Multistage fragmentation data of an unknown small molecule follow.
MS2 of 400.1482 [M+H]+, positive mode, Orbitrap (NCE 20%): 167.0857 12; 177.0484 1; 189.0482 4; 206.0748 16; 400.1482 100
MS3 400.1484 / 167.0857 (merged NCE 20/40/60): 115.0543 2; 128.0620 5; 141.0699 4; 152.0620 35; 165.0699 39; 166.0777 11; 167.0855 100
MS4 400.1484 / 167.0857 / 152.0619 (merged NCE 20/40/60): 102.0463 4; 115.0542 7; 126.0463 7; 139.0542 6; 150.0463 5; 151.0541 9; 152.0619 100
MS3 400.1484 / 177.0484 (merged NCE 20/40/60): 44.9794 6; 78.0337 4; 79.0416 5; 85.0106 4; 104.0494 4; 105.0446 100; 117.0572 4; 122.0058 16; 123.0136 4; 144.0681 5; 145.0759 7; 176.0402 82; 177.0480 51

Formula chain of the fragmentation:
C24H22N3OS+, minus C11H11N3OS gives C13H11+, minus CH3 gives C12H8+
C24H22N3OS+, minus C15H13NO gives C9H9N2S+
1. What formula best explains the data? C24H21N3OS
2. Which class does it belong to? Benzene and substituted derivatives / Diphenylmethanes
3. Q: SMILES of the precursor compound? O=C(NCCc1csc(-c2ccncc2)n1)C(c1ccccc1)c1ccccc1
